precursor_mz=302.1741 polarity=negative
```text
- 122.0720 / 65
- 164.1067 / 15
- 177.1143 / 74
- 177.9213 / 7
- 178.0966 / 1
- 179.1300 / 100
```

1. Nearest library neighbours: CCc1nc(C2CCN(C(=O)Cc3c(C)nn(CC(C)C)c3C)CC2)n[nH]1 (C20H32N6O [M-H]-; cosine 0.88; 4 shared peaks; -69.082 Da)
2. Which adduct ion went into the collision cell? [M-H]-
3. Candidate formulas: C14H21N7O (+2.0 ppm), C12H26N5O2P (-3.4 ppm), C19H23F2N (+5.0 ppm), C8H23F2N7O3 (-5.5 ppm); 15 CHNOPSFCl formulas within 10 ppm
4. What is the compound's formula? C14H21N7O
5. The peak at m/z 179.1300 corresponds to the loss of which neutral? C5H5N3O
6. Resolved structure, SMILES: C(=O)(c1cnnn1CC)N1CCC(c2n[nH]c(CC)n2)CC1
7. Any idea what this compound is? 1-(1-ethyl-1H-1,2,3-triazole-5-carbonyl)-4-(5-ethyl-1H-1,2,4-triazol-3-yl)piperidine
8. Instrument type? Bruker timsTOF Pro 2
9. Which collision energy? 40 eV
10. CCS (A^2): 187.1
